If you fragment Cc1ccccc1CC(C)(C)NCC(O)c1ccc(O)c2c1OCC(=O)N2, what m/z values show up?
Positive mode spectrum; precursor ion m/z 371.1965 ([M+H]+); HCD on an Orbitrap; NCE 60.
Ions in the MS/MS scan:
mz|intensity
105.070|73
106.065|3
119.086|3
132.045|6
133.029|11
134.060|16
136.039|4
137.071|6
138.055|2
148.039|11
150.055|3
162.055|100
164.034|4
190.050|34
207.077|10
